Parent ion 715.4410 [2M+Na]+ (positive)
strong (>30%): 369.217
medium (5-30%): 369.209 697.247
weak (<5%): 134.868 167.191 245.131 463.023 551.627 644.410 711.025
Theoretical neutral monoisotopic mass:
346.2256
Assigned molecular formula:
C20H30N2O3
Which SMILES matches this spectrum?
C1CC(O)CCC1N(CC(=O)N(C)CC1CC1)Cc1cccc(O)c1
MS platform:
Bruker timsTOF Pro 2
Collision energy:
20/40/60 eV combined
CCS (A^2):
258.6
